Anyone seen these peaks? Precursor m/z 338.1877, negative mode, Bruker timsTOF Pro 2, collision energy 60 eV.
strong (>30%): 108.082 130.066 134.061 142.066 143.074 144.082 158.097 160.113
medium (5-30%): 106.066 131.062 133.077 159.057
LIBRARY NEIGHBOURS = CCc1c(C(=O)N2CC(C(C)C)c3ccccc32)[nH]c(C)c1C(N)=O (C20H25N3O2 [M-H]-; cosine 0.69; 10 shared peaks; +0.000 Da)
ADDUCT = [M-H]-
CANDIDATE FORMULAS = C20H25N3O2 (+0.9 ppm), C13H25N9S (-1.1 ppm), C18H30NO3P (-4.0 ppm), C13H22FN9O (+5.4 ppm), C14H30ClN3O4 (+7.3 ppm); 29 CHNOPSFCl formulas within 10 ppm
FORMULA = C20H25N3O2
PRECURSOR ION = C20H24N3O2-
FRAGMENTS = 160.113 C11H14N-; 158.097 C11H12N-; 144.082 C10H10N-; 143.074 C10H9N-; 142.066 C10H8N-; 134.061 C8H8NO-; 130.066 C9H8N-; 108.082 C7H10N-
GROUPS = amide; benzene ring
SMILES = CCc1c(C(=O)N2c3ccccc3C(C)(C)C2C)[nH]c(C)c1C(N)=O
